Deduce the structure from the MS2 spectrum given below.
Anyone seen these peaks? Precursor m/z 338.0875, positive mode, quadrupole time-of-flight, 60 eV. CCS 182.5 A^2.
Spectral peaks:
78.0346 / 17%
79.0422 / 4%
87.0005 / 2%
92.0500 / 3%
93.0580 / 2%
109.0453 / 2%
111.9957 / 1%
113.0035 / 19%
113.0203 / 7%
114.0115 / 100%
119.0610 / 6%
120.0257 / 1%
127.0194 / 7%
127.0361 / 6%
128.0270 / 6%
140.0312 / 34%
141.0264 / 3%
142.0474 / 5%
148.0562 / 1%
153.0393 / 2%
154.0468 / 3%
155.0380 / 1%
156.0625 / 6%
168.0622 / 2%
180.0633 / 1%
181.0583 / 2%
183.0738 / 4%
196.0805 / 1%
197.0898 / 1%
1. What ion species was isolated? [M+H]+
2. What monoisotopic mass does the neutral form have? 337.0793
3. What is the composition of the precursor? C16H15ClF2N3O+
4. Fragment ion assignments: 156.0625 C8H8F2N+, 142.0474 C7H6F2N+, 140.0312 C7H4F2N+, 127.0361 C7H5F2+, 113.0203 C6H3F2+
5. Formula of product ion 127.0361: C7H5F2+
6. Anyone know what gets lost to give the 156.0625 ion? C8H7ClN2O
7. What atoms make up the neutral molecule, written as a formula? C16H14ClF2N3O
8. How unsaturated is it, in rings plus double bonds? 10
9. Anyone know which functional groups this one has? amide; aniline nitrogen; benzene ring; pyridine; piperazine; aryl fluoride; aryl chloride
10. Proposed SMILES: O=C(c1ccncc1Cl)N1CCN(c2cccc(F)c2F)CC1
